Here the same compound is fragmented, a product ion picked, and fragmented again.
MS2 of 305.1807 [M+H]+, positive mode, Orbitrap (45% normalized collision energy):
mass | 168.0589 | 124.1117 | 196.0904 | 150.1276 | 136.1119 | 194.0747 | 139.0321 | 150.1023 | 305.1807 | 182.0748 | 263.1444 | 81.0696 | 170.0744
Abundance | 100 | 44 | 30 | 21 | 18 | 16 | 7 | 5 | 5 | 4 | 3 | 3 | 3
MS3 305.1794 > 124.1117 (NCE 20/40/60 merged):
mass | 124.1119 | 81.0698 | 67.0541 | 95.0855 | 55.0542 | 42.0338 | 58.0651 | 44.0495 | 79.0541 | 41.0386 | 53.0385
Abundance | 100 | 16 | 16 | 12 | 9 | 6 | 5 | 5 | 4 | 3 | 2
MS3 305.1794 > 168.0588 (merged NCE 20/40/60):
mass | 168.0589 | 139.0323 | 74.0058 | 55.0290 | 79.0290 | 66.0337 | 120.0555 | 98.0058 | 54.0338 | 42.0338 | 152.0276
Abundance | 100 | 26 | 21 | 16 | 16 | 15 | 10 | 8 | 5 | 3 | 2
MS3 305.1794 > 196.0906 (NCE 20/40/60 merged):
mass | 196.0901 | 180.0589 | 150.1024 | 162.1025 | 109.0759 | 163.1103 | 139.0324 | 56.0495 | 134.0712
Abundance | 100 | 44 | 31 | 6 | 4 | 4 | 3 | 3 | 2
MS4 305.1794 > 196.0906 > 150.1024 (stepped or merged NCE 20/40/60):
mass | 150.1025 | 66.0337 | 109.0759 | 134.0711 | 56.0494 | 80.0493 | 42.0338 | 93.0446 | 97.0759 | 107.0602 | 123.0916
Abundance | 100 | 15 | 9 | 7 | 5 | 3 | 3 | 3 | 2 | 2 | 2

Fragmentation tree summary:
C16H25N4S+ -(C8H11N3S)-> C8H14N+
C16H25N4S+ -(C9H15N)-> C7H10N3S+
C16H25N4S+ -(C7H11N)-> C9H14N3S+ -(CH2S)-> C8H12N3+
- Which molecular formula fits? C16H24N4S
- Structure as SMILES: CSc1nc(C)cc(N2CC(N3CC4CCCC4C3)C2)n1
